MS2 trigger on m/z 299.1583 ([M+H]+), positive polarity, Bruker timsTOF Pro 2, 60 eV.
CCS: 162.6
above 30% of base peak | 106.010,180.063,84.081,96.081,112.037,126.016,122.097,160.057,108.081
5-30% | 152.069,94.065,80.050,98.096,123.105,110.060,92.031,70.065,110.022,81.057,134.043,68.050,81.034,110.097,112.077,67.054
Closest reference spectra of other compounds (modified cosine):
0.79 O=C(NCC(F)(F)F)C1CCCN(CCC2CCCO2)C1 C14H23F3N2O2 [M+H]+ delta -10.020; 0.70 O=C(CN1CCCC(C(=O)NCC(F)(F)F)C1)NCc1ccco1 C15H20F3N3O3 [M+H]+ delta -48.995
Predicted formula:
C12H21F3N2O3
Can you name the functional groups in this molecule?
amide, alcohol, methoxy, tertiary amine, piperidine, trifluoromethyl
Tentative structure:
COCC(O)CN1CCCC(C(=O)NCC(F)(F)F)C1
